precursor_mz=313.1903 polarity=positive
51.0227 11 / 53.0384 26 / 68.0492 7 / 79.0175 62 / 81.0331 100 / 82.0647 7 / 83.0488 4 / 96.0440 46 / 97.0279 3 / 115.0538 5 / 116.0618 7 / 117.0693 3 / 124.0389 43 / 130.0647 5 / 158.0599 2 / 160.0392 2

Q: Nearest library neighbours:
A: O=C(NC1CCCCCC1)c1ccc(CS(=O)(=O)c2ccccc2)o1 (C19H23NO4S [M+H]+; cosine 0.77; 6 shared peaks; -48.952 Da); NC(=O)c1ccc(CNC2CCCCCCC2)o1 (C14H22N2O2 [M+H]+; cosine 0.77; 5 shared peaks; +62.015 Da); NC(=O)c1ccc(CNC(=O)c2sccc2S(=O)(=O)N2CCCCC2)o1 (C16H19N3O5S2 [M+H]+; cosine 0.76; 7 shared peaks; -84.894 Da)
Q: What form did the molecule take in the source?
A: [M+H]+
Q: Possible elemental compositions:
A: C14H25ClN6 (+0.3 ppm), C11H28N4O4S (-0.3 ppm), C19H24N2O2 (-2.4 ppm), C11H26ClFN6O (-3.3 ppm), C12H29FN4S2 (+4.0 ppm); 12 CHNOPSFCl formulas within 5 ppm
Q: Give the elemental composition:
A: C19H24N2O2
Q: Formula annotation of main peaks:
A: 124.0389 C6H6NO2+; 96.0440 C5H6NO+; 81.0331 C5H5O+; 79.0175 C5H3O+; 53.0384 C4H5+
Q: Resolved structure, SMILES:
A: CCN(CC)Cc1ccc(C(=O)NC2Cc3ccccc3C2)o1
Q: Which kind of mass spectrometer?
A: Orbitrap ID-X
Q: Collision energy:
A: NCE 60%
